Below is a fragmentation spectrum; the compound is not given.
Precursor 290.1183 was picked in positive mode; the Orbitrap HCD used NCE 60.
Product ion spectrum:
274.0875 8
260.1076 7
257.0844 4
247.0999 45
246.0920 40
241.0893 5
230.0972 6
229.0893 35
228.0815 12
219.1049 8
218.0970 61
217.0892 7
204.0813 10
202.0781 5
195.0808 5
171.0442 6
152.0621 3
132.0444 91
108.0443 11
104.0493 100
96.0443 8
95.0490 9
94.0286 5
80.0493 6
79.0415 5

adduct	[M+H]+
neutral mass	289.1103
formula	C19H15NO2
groups	ketone; methoxy; benzene ring; pyridine
smiles	c1c(OC)ccc2cc(C(=O)C=Cc3cccnc3)ccc12
